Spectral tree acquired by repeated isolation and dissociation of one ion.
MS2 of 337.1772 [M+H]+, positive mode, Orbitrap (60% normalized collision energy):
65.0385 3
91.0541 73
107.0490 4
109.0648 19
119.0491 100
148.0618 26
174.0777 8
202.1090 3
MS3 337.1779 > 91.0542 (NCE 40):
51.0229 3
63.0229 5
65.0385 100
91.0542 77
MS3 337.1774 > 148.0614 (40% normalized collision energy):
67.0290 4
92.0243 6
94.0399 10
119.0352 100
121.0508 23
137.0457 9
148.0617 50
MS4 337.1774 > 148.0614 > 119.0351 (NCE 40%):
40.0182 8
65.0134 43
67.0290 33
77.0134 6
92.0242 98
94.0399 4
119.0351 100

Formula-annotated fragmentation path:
C18H21N6O+ -(C11H14N6O)-> C7H7+
C18H21N6O+ -(C12H15NO)-> C6H6N5+ -(CH3N)-> C5H3N4+
FORMULA	C18H20N6O
SMILES	C1(NC(=O)c2ccccc2C)CCN(c2ncnc3nc[nH]c23)CC1
